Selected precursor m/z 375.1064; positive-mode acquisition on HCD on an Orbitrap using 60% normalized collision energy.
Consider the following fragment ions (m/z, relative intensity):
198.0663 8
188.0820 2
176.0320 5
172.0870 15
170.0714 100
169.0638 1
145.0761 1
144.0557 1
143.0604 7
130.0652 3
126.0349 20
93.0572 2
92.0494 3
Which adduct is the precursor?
[M+H]+
Formula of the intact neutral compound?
C18H13F3N4O2
Structure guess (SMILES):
O=C(Nc1ccc(OC(F)F)cc1F)c1cccc(Nc2ncccn2)c1
